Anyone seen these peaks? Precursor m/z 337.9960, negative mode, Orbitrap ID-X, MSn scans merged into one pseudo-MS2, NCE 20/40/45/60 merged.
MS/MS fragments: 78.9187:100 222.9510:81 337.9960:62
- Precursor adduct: [M-H]-
- Anyone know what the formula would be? C13H14BrN3OS
- Annotated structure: CC(C)(C)c1nsc(NC(=O)c2ccccc2Br)n1
